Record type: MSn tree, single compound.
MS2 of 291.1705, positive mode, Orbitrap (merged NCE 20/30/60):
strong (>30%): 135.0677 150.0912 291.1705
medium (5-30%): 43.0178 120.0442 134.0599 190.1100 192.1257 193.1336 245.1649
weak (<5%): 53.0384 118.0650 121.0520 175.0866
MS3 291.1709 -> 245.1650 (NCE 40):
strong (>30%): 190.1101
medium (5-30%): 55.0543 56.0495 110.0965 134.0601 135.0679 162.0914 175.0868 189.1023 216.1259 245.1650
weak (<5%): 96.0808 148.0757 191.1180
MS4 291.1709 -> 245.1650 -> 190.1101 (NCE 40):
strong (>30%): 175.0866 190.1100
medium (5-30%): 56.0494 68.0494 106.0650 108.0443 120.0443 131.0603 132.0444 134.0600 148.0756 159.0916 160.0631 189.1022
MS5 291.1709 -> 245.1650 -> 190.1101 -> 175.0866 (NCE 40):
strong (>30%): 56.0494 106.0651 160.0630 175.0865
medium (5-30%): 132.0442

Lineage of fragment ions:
C16H23N2O3+ -(CH2O2)-> C15H21N2O+ -(C4H7)-> C11H14N2O+ -(CH3)-> C10H11N2O+
{"adduct": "[M+H]+", "formula": "C16H22N2O3", "smiles": "COc1ccccc1N1CCN(C(C(=O)O)C2CC2)CC1"}
